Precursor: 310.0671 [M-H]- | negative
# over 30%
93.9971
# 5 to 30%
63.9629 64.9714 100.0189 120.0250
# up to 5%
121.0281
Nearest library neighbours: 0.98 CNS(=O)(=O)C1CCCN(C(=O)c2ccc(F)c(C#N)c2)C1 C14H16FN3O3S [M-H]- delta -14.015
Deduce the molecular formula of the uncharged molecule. C13H14FN3O3S
Compound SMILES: C1C(S(=O)(=O)NC)CCN1C(=O)c1ccc(F)c(C#N)c1
Instrument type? Bruker timsTOF Pro 2
Collision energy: 40 eV
Collision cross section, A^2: 166.6
